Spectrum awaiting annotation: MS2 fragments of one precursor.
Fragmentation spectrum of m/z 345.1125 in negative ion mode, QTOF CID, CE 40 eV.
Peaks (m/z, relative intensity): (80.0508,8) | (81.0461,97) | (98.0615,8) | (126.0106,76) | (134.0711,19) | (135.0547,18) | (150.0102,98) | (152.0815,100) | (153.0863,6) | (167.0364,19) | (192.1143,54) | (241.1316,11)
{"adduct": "[M-H]-", "formula": "C17H19ClN4O2", "smiles": "Cn1cc(CCC(=O)NC2CC(=O)N(c3ccccc3Cl)C2)cn1"}
